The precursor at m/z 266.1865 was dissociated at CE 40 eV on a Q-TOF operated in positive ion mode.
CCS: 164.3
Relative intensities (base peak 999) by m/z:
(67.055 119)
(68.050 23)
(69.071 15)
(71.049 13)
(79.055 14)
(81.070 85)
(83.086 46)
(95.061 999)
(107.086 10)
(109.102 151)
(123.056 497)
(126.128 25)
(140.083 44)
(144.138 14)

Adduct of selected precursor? [M+H]+. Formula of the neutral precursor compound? C14H23N3O2. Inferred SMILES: CC(C)C1OCCC1CNC(=O)Cc1cnn(C)c1.
